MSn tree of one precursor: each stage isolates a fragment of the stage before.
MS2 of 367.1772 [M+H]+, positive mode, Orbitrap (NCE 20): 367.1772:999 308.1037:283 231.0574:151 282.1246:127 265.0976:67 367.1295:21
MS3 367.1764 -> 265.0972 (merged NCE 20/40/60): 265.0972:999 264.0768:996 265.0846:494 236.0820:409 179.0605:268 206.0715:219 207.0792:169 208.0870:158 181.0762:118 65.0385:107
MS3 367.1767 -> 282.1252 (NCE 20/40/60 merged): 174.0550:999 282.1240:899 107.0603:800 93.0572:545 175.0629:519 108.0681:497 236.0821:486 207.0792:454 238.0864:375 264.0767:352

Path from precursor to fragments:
C20H23N4O3+ -(C4H10N2O)-> C16H13N2O2+
C20H23N4O3+ -(C4H7NO)-> C16H16N3O2+
formula	C20H22N4O3
smiles	CCCNC(=O)N1N=C(c2ccc(N)cc2)c2cc3c(cc2C1C)OCO3
